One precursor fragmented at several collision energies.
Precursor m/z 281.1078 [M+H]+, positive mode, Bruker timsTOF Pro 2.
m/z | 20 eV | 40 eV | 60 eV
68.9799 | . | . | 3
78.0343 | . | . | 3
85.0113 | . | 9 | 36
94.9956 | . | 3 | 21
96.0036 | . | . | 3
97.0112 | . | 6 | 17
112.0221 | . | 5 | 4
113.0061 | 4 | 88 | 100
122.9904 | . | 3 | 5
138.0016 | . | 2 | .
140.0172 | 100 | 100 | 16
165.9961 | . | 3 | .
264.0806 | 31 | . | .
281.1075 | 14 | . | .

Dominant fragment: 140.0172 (C6H6NOS+) at low energy, 113.0061 (C5H5OS+) at high energy.
{"formula": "C12H16N4O2S", "smiles": "CC(C)(C)c1nnc(NCc2cc(C(N)=O)cs2)o1", "name": "5-{[(5-tert-butyl-1,3,4-oxadiazol-2-yl)amino]methyl}thiophene-3-carboxamide"}
